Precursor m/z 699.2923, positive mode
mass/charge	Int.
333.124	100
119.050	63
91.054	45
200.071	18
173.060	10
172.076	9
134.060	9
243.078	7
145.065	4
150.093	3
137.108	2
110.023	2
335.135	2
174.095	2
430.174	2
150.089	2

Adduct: [2M+H]+
Formula: C20H19N3O3
Diagnostic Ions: 91.054 = benzyl/tropylium
Groups: amide, benzene ring
Smiles: Cc1ncoc1C(=O)N(Cc1ccccc1)Cc1cccc(C(N)=O)c1
Instrument: Bruker timsTOF Pro 2
Collision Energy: 60 eV
Ccs: 262.0
